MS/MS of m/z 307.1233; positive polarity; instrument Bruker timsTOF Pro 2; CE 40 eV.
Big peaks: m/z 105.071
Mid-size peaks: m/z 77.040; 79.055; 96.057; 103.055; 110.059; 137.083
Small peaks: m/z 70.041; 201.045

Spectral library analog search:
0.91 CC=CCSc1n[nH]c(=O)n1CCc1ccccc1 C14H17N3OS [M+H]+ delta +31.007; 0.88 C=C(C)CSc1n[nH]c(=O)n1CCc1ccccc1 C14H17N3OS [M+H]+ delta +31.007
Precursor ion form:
[M+H]+
Neutral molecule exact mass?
306.1150
Which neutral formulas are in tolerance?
C9H13F3N8O (-1.4 ppm), C8H17F3N4O5 (+3.0 ppm), C14H18N4O2S (+3.2 ppm), C8H20F2N4O4S (-4.3 ppm), C19H18N2S (-10.0 ppm); 43 CHNOPSFCl formulas within 10 ppm
Formula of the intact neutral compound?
C14H18N4O2S
Any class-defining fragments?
77.040 = phenyl
Propose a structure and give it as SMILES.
Cc1ccc(S(=O)(=O)N2CCC(c3nnc[nH]3)C2)c(C)c1
Compound:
3-[1-(2,4-dimethylbenzenesulfonyl)pyrrolidin-3-yl]-4H-1,2,4-triazole
